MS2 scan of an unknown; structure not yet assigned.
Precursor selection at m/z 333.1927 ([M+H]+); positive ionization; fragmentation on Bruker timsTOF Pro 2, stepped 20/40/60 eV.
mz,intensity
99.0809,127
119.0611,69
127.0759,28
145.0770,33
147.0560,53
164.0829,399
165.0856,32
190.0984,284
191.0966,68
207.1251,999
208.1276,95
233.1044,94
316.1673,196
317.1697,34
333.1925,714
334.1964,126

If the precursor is [M+H]+, then M = 333.1927 - 1.0073 = 332.1854 Da.
10 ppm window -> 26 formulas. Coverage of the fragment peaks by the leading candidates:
C10H24N10OS -0.3 ppm, 74%
C17H24N4O3 +1.8 ppm, 87%
C11H25N8O2P +4.9 ppm, 70%
C10H21FN10O2 +6.4 ppm, 70%
C13H20N10O +9.8 ppm, 74%
The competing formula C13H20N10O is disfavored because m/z 316.1673, explained by C17H24N4O3 as C17H22N3O3+, is not a subformula ion of it.
Formula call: C17H24N4O3 | +1.8 ppm | RDBE 8
Fragment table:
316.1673 C17H22N3O3+, loss of ammonia (H3N)
207.1251 C10H15N4O+, loss of C7H10O2
190.0984 C10H12N3O+, loss of C7H13NO2
164.0829 C8H10N3O+, loss of C9H15NO2
99.0809 C6H11O+, loss of C11H14N4O2
Here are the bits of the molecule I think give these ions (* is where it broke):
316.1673 *C(=O)c1ccc(N2CCN(C(=O)C3CCCOC3C)CC2)nc1
207.1251 *N1CCN(c2ccc(C(N)=O)cn2)CC1
99.0809 *C1CCCOC1C
Result: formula C17H24N4O3, SMILES CC1OCCCC1C(=O)N1CCN(c2ccc(C(N)=O)cn2)CC1
